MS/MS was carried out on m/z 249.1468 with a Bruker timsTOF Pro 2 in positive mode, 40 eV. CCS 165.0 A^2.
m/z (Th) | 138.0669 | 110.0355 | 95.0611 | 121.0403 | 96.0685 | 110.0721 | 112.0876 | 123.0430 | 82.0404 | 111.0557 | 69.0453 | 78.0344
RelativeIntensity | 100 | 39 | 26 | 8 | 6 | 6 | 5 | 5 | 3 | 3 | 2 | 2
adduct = [M+H]+
neutral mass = 248.1386
precursor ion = C11H17N6O+
fragments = 138.0669 C6H8N3O+; 110.0355 C4H4N3O+; 95.0611 C5H7N2+
formula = C11H16N6O
rdbe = 7
groups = urea; pyrazole
smiles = CCn1cc(NC(=O)Nc2c(C)n[nH]c2C)cn1
